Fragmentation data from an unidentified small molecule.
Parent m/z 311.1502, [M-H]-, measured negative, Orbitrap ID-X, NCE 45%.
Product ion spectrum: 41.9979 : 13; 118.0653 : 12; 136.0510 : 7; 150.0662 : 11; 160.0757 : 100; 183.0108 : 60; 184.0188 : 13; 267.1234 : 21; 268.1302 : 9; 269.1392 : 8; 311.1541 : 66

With [M-H]- as the ion type, we get M = 311.1502 + 1.0073 = 312.1575.
Note: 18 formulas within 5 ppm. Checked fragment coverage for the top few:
C12H21ClN8 -0.9 ppm, 63%
C10H17FN10O +1.3 ppm, 71%
C17H20N4O2 -3.7 ppm, 71%
C8H22FN8O2P -4.0 ppm, 59%
C9H22ClFN8O -4.6 ppm, 56%
Fragment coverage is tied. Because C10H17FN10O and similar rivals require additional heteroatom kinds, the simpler C17H20N4O2 is chosen (-3.7 ppm; RDBE 10).
How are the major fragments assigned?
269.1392 C15H17N4O-, loss of ketene (C2H2O)
267.1234 C15H15N4O-, loss of C2H4O
160.0757 C10H10NO-, loss of C7H9N3O
150.0662 C7H8N3O-, loss of C10H11NO
136.0510 C6H6N3O-, loss of C11H13NO
118.0653 C8H8N-, loss of C9H11N3O2
41.9979 CNO-, loss of C16H19N3O; cyanate
Pieces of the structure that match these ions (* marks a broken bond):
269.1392 *N1CCc2cc(C(=O)Nc3c(C)c(C)nn3C)ccc21
267.1234 *N1CCc2cc(C(=O)Nc3c(C)c(C)nn3C)ccc21
160.0757 *c1ccc2c(c1)CCN2C(C)=O
150.0662 *C(=O)Nc1c(C)c(C)nn1C
Taken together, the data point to CC(=O)N1CCc2cc(C(=O)Nc3c(C)c(C)nn3C)ccc21 (C17H20N4O2).
